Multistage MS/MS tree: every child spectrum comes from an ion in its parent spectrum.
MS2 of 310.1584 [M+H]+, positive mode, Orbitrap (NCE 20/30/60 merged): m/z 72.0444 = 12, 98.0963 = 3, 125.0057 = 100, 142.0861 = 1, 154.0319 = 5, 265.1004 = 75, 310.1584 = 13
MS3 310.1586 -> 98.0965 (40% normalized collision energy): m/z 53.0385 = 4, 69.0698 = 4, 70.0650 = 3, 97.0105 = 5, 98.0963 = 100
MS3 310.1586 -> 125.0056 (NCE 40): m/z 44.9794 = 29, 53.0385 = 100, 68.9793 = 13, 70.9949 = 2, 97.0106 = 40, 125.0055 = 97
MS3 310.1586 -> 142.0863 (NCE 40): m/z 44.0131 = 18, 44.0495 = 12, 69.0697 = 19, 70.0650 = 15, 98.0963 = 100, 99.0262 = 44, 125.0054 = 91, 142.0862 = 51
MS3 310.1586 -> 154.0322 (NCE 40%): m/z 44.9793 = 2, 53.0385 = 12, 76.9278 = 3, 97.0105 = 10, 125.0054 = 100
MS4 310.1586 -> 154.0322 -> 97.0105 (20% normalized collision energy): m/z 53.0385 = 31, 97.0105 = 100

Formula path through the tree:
C15H24N3O2S+ -(C9H12N2O2S)-> C6H12N+
C15H24N3O2S+ -(C9H19N3O)-> C6H5OS+
C15H24N3O2S+ -(C8H16N2O)-> C7H8NOS+ -(C2H3NO)-> C5H5S+
Composition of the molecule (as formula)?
C15H23N3O2S
Report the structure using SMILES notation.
Cc1csc(C(=O)NCC2CCN(C(=O)N(C)C)CC2)c1
